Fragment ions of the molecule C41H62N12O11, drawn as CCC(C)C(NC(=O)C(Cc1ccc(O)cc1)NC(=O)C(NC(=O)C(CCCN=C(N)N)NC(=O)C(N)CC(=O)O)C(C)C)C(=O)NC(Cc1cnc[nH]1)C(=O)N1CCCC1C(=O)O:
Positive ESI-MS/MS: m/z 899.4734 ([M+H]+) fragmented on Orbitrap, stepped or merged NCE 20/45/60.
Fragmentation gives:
70.0650 ... 40, 72.0808 ... 13, 88.0391 ... 20, 95.0612 ... 13, 110.0712 ... 100, 112.0867 ... 13, 113.0709 ... 15, 115.0869 ... 13, 136.0756 ... 24, 156.0769 ... 40, 235.1189 ... 14, 255.1095 ... 80, 272.1361 ... 17
